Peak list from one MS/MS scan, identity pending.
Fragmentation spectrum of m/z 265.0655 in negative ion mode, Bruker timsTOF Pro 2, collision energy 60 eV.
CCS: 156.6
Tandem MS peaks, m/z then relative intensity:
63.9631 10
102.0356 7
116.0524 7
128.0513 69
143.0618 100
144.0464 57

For [M-H]- the neutral molecule weighs 265.0655 + 1.0073 = 266.0728.
31 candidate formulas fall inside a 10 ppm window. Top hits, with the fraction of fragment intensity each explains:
C10H8F2N6O 0.0 ppm, 96%
C12H14N2O3S +1.0 ppm, 100%
C12H12ClFN4 -2.5 ppm, 96%
Anyone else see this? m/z 63.9631 fits O2S- from C12H14N2O3S but nothing from C10H8F2N6O.
Fragments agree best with C12H14N2O3S, which has 7 rings plus double bonds and a +1.0 ppm error.
Main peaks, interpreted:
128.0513 C9H6N-, loss of C3H7NO3S
63.9631 O2S-, loss of C12H13N2O
Q: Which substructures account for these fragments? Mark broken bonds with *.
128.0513 *c1cccc2ccncc12
Structure: c1cncc2c(S(=O)(=O)NCC(C)O)cccc12 (C12H14N2O3S).
